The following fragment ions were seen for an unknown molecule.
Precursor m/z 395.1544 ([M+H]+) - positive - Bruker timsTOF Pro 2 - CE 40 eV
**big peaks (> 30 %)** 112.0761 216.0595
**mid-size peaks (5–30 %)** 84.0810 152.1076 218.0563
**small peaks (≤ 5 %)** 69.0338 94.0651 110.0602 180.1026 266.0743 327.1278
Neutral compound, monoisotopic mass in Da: 394.1463. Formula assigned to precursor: C21H23N4O2S+. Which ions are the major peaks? 327.1278 C17H19N4OS+, 216.0595 C11H10N3S+, 152.1076 C9H14NO+, 112.0761 C6H10NO+, 110.0602 C6H8NO+, 84.0810 C5H10N+, 69.0338 C4H5O+. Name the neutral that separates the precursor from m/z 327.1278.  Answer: C4H4O. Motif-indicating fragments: 84.0810 = tetrahydropyridinium (piperidine type). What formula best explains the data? C21H22N4O2S. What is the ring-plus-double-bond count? 13. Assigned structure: c1(-c2ccc(NC(=O)C3CCN(C(=O)C4CC4)CC3)cc2)cn2ccsc2n1.
